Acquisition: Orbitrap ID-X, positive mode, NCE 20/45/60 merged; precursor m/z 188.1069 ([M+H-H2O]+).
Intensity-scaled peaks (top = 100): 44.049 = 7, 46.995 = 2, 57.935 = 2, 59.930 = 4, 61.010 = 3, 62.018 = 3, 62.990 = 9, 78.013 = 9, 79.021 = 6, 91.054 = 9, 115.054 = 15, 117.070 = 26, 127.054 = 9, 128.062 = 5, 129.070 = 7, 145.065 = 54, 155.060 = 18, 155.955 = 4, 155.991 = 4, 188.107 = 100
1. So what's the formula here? C12H15NO2
2. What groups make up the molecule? carboxylic acid, tertiary amine, benzene ring, pyrrolidine
3. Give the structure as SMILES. CN1CC(C(=O)O)C(c2ccccc2)C1
